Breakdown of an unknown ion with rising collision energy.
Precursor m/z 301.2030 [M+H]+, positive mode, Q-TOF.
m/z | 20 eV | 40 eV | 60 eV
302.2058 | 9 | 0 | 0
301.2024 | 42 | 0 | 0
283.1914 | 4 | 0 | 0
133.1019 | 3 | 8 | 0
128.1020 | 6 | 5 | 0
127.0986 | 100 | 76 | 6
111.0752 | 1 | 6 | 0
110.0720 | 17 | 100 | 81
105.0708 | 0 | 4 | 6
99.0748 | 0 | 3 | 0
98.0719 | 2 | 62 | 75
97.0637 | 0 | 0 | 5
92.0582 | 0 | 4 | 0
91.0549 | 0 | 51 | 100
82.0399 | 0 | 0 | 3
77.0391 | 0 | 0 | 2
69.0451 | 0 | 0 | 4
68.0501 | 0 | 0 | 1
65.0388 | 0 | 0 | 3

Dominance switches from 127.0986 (C5H11N4+) to 91.0549 (C7H7+) across the collision energy range.
fragments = 127.0986 C5H11N4+, 110.0720 C5H8N3+, 98.0719 C4H8N3+, 91.0549 C7H7+
formula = C17H24N4O
smiles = CC(C)C(CC(=O)NCCc1nncn1C)c1ccccc1
